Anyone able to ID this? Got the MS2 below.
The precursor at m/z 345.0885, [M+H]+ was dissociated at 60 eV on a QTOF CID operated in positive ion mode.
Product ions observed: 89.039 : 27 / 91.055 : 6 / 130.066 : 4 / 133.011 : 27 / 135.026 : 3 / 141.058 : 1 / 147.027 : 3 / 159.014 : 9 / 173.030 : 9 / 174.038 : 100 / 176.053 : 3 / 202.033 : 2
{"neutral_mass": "344.0806", "precursor_ion": "C15H16F3N2O2S+", "fragments": "174.038 C10H8NS+, 130.066 C9H8N+, 89.039 C7H5+", "formula": "C15H15F3N2O2S", "rdbe": "8", "groups": "amide; alcohol; benzene ring; thiazole; trifluoromethyl", "name": "3-(2-methyl-1,3-thiazol-4-yl)-N-(4,4,4-trifluoro-3-hydroxybutyl)benzamide", "smiles": "Cc1nc(-c2cccc(C(=O)NCCC(O)C(F)(F)F)c2)cs1"}
